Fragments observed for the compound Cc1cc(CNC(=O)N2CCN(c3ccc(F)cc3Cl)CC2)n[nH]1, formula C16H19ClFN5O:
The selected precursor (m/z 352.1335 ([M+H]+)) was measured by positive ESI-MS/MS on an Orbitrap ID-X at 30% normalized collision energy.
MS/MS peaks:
major [above 30% of base peak]	95.060 [C5H7N2+] 215.075 [C10H13ClFN2+]
moderate [5-30%]	113.071 [C5H9N2O+] 138.066 [C6H8N3O+] 172.033 [C8H8ClFN+]
minor [below 5%]	241.054 [C11H11ClFN2O+]
